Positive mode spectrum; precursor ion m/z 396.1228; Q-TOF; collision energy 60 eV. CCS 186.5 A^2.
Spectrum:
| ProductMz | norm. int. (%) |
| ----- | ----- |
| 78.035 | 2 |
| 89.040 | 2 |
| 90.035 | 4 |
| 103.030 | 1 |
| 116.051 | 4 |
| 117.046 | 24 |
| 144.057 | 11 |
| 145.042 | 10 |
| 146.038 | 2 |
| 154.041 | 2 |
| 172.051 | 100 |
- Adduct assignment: [M+H]+
- Which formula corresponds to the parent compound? C20H18ClN5O2
- Which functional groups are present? amide, lactam, benzene ring, pyridine, pyrazole, aryl chloride
- Best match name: N-[1-(2-chlorophenyl)-2-oxopyrrolidin-3-yl]-N-methyl-2-(1H-pyrazol-1-yl)pyridine-3-carboxamide
- Structure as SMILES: CN(C(=O)c1cccnc1-n1cccn1)C1CCN(c2ccccc2Cl)C1=O
